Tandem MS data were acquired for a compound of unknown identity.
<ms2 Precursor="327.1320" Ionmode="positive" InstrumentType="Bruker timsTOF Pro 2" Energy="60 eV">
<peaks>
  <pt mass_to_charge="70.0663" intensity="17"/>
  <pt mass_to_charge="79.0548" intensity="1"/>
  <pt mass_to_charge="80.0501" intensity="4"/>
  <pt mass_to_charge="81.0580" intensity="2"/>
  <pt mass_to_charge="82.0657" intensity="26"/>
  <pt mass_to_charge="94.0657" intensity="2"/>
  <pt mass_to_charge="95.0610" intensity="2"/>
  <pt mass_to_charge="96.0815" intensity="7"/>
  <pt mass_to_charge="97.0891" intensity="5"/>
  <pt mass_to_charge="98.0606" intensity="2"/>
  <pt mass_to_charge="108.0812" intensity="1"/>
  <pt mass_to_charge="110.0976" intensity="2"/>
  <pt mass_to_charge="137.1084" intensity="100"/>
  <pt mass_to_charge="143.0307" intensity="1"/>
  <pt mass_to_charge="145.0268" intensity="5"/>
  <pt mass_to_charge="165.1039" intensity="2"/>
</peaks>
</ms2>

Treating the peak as [M+H]+ leaves a neutral of 327.1320 - 1.0073 = 326.1247 Da.
Formula: C16H17F3N2O2, +1.6 ppm, RDBE 8 (one of 54 candidates at 10 ppm).
My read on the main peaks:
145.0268 C7H4F3+, loss of C9H14N2O2
97.0891 C6H11N+, loss of C10H7F3NO2
96.0815 C6H10N+, loss of C10H8F3NO2
82.0657 C5H8N+, loss of C11H10F3NO2
70.0663 C4H8N+, loss of C12H10F3NO2
In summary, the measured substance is c1cc(C(F)(F)F)ccc1OC(C)(C)C(=O)N1CC(CC#N)C1, of composition C16H17F3N2O2.
